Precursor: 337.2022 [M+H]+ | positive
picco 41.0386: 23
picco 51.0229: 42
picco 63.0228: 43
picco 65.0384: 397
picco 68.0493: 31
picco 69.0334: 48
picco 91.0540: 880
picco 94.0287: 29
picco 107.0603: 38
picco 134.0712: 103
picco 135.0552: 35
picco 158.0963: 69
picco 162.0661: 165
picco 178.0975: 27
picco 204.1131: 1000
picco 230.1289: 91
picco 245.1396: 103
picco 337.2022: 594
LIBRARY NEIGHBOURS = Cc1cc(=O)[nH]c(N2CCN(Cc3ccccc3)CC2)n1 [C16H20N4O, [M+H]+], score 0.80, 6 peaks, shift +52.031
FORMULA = C20H24N4O
FRAGMENTS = 204.1131 C11H14N3O+, 162.0661 C8H8N3O+, 134.0712 C7H8N3+, 91.0540 C7H7+, 65.0384 C5H5+
SMILES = CC1CC(=O)c2cnc(N3CCN(Cc4ccccc4)CC3)nc2C1
NAME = 2-(4-benzylpiperazin-1-yl)-7-methyl-7,8-dihydroquinazolin-5(6H)-one
INSTRUMENT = Orbitrap ID-X, MSn scans merged into one pseudo-MS2
COLLISION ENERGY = stepped or merged NCE 20/40/45/60
